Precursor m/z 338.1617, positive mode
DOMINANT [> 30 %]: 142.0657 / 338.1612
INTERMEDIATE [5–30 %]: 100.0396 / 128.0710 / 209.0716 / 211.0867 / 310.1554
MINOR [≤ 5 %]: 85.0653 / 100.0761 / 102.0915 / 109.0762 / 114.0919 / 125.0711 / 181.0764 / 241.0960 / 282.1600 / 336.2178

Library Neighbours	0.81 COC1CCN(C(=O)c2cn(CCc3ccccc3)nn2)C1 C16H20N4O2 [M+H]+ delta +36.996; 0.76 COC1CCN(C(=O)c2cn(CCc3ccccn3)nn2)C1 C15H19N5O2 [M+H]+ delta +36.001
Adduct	[M+H]+
Formula	C18H19N5O2
Rdbe	12
Groups	amide, methoxy, benzene ring, pyridine, pyrrolidine
Smiles	COC1CCN(C(=O)c2cn(Cc3ccc4ncccc4c3)nn2)C1
Instrument	Bruker timsTOF Pro 2
Collision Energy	20 eV
Ccs	183.4
